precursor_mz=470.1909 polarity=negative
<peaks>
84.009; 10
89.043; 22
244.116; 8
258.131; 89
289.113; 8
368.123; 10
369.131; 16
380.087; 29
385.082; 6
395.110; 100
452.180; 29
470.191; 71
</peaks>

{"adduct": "[M-H]-", "neutral_mass": "471.1999", "formula": "C27H34ClNO2S", "fragments": "452.180 C27H31ClNOS-, 380.087 C22H19ClNOS-, 258.131 C16H20NS-", "groups": "carboxylic acid; thioether; benzene ring; indole; aryl chloride", "smiles": "CC(C)(Cc1c(SC(C)(C)C)c2cc(C(C)C)ccc2n1Cc1ccc(Cl)cc1)C(=O)O", "instrument": "Orbitrap ID-X", "collision_energy": "NCE 30%"}
